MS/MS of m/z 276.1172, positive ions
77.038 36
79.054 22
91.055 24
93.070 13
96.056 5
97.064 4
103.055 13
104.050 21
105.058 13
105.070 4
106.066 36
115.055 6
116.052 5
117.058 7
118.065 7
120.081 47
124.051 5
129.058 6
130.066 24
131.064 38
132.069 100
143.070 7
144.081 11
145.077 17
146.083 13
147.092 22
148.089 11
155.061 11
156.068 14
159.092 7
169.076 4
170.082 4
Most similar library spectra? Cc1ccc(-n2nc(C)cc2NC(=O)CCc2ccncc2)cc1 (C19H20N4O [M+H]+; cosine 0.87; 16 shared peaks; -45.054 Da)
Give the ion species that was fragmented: [M+H]+
Molecular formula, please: C14H17N3OS
Substructure-indicative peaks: 77.038 = phenyl
Calculate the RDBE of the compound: 8
Structure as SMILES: CSCC(=O)Nc1cc(C)nn1-c1ccc(C)cc1
Instrument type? Bruker timsTOF Pro 2
Energy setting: 60 eV
Collision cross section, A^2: 163.7
